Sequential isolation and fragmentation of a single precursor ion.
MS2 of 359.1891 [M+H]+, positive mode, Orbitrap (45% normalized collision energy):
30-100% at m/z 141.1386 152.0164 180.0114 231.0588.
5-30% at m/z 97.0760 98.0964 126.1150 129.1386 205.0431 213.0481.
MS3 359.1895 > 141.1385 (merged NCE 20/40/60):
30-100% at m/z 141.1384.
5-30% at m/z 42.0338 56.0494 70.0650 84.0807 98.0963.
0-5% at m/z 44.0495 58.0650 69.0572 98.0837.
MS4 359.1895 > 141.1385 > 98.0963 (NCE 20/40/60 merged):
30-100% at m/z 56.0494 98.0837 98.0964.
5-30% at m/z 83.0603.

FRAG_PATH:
C19H27N4OS+ -(C11H10N2OS)-> C8H17N2+ -(C2H5N)-> C6H12N+
1. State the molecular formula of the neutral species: C19H26N4OS
2. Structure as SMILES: C1CN(C(C)C)CCN1C1CCN(C(=O)c2nccc3ccsc23)C1
